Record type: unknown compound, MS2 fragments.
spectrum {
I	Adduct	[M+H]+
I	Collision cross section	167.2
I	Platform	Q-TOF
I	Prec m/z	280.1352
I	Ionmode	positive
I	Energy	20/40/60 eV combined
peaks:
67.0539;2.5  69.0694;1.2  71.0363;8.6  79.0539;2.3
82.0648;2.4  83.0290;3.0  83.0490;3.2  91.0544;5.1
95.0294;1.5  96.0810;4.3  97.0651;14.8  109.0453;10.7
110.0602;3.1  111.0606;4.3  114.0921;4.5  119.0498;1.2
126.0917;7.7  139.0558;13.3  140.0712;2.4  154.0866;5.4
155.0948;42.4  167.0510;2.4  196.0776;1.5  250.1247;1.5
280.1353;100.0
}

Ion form [M+H]+; neutral M computed as 280.1352 - 1.0073 = 279.1279.
Candidates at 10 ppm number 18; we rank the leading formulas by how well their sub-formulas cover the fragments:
C15H18FNO3 +3.1 ppm, 100%
C8H18FN7OS +0.6 ppm, 99%
C8H15F2N7O2 +8.6 ppm, 99%
C9H19FN5O2P +6.7 ppm, 98%
C18H17NO2 +7.1 ppm, 87%
Formula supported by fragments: C15H18FNO3, +3.1 ppm, RDBE 7.
Peak-by-peak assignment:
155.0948 C8H13NO2+, loss of C7H6FO
154.0866 C8H12NO2+, loss of C7H7FO
139.0558 C8H8FO+, loss of C7H11NO2
126.0917 C7H12NO+, loss of C8H7FO2
114.0921 C6H12NO+, loss of C9H7FO2
109.0453 C7H6F+, loss of C8H13NO3; fluorobenzyl
97.0651 C6H9O+, loss of C9H10FNO2
91.0544 C7H7+, loss of C8H12FNO3
71.0363 C3H5NO+, loss of C12H14FO2
Product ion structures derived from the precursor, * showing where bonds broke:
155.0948 *CC(=O)N1CC2(CCOC2)C1
154.0866 *CC(=O)N1CC2(CCOC2)C1
139.0558 *COc1cc(C)ccc1F
114.0921 *N1CC2(CCOC2)C1
Taken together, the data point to Cc1ccc(F)c(OCC(=O)N2CC3(CCOC3)C2)c1 (C15H18FNO3).
